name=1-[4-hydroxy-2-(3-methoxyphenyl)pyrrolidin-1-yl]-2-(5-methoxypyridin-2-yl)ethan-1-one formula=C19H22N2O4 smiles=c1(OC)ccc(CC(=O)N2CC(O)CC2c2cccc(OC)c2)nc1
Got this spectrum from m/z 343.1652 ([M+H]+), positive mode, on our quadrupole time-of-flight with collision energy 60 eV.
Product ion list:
strong (>30%): 77.0392 91.0546 103.0552 105.0706 118.0296 120.0578 123.0686 135.0814 144.0579 150.0561
medium (5-30%): 79.0548 91.0421
CCS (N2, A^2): 180.3
